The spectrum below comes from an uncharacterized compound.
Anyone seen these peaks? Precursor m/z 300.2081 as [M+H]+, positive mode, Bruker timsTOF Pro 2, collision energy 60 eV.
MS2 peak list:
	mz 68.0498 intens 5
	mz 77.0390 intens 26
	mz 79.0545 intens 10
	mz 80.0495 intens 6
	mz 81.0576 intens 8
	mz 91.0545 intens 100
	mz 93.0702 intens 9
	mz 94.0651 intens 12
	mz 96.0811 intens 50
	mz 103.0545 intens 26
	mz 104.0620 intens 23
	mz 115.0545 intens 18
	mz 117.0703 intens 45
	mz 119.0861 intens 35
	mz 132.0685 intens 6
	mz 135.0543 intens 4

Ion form [M+H]+; neutral M computed as 300.2081 - 1.0073 = 299.2008.
Formula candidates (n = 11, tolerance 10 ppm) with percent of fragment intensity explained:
C15H26FN3O2 -0.3 ppm, 74%
C18H25N3O +3.5 ppm, 99%
C11H22FN9 +8.7 ppm, 95%
On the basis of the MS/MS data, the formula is C18H25N3O (+3.5 ppm; 8 rings and double bonds).
Here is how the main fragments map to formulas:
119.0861 C9H11+, loss of C9H15N3O
117.0703 C9H9+, loss of C9H17N3O
104.0620 C8H8+, loss of C10H18N3O
103.0545 C8H7+, loss of C10H19N3O
96.0811 C6H10N+, loss of C12H16N2O
91.0545 C7H7+, loss of C11H19N3O; benzyl/tropylium
77.0390 C6H5+, loss of C12H21N3O; phenyl
Possible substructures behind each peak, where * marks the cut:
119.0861 *Cc1ccccc1CC
117.0703 *Cc1ccccc1CC
104.0620 *c1ccccc1CC
103.0545 *c1ccccc1CC
Answer: C18H25N3O, c1(Cc2noc(CC3CCN(C)CC3)n2)ccccc1CC
